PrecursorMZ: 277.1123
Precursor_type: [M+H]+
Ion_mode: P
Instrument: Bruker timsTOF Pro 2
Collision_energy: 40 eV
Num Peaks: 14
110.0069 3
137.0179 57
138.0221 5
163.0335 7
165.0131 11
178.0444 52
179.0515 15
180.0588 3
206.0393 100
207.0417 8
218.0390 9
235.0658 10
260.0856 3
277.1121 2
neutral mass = 276.1045
candidate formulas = C13H16N4OS (+2.0 ppm), C12H18ClFN2O2 (+3.4 ppm), C8H16F4N4S (+6.7 ppm); 24 CHNOPSFCl formulas within 10 ppm
formula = C13H16N4OS
groups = amide, thiophene, pyrimidine
smiles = Cc1nc(N)c2c(C)c(C(=O)N3CCC3C)sc2n1
